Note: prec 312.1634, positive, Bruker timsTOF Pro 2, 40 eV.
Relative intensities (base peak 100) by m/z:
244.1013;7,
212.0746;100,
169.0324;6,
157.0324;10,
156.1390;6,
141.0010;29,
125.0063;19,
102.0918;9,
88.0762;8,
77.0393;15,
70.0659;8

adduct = [M+H]+
formula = C16H25NO3S
smiles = COCCN(CCS(=O)(=O)c1ccccc1)C1CCCC1
